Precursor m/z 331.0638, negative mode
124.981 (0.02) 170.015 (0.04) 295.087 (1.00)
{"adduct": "[M+Cl]-", "neutral_mass": "296.0943", "candidate_formulas": "C12H16N4O3S (+0.3 ppm), C13H22Cl2O3 (-0.7 ppm), C13H9FN8 (+3.3 ppm); 19 CHNOPSFCl formulas within 5 ppm", "formula": "C12H16N4O3S", "fragments": "295.087 C12H15N4O3S-", "neutral_losses": "ClH (hydrogen chloride) to 295.087", "groups": "ester; imidazole", "smiles": "CCOC(=O)c1ncn2nc(NCC3CCCO3)sc12", "instrument": "Orbitrap ID-X", "collision_energy": "NCE 20%"}
